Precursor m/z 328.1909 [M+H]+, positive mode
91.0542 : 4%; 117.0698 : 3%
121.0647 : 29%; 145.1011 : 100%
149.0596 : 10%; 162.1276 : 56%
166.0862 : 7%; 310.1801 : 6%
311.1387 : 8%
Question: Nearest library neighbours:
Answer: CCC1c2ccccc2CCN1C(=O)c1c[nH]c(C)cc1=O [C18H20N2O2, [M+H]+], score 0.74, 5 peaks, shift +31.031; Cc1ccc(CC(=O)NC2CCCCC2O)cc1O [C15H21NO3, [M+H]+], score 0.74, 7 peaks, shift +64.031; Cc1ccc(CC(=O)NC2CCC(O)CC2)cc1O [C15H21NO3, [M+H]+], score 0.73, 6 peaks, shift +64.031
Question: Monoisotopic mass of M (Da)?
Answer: 327.1834
Question: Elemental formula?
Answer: C20H25NO3
Question: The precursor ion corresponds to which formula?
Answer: C20H26NO3+
Question: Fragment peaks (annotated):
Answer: 166.0862 C9H12NO2+, 162.1276 C11H16N+, 149.0596 C9H9O2+, 145.1011 C11H13+, 121.0647 C8H9O+
Question: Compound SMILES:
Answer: COc1cccc(CC(=O)NCC(C)(O)CCc2ccccc2)c1
Question: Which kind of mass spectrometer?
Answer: Orbitrap ID-X
Question: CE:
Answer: 30% (normalized)
